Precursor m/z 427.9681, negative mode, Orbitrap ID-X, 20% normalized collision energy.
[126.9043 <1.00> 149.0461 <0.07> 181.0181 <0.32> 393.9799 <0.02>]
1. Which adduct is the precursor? [M-H]-
2. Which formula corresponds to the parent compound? C13H12IN5O2S
3. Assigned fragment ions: 181.0181 C6H5N4OS-; 126.9043 I-
4. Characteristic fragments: 126.9043 = iodide
5. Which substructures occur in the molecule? amide, benzene ring, pyrazole
6. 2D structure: Cc1cc(C(=O)NNC(=S)NC(=O)c2ccccc2I)n[nH]1
